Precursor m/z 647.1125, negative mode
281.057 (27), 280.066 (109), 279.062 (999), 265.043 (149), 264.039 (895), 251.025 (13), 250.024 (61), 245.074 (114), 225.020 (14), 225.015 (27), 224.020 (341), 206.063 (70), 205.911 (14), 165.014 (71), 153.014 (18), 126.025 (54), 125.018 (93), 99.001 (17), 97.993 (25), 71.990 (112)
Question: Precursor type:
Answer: [2M-H]-
Question: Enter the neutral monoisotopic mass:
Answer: 324.0602
Question: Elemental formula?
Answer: C14H16N2O3S2
Question: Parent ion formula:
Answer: C28H31N4O6S4-
Question: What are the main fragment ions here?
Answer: 165.014 C7H5N2OS-, 125.018 C5H5N2S-
Question: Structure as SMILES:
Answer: s1c(CNC(=O)c2cc(C)c(CC)s2)nc(C(=O)O)c1C
Question: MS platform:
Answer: Bruker timsTOF Pro 2
Question: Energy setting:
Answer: 60 eV
Question: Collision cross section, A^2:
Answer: 254.2
